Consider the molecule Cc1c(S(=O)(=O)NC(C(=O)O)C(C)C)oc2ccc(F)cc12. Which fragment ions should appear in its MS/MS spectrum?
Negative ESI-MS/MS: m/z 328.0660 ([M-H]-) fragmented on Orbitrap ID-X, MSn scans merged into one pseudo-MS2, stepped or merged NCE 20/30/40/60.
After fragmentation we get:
	228.0135 (100)
	149.0406 (86)
	328.0674 (82)
	77.9653 (72)
	121.0457 (72)
	213.0029 (39)
	101.0396 (22)
	165.0355 (9)
	137.0407 (7)
	51.0239 (7)
	63.9621 (5)
	75.0239 (4)
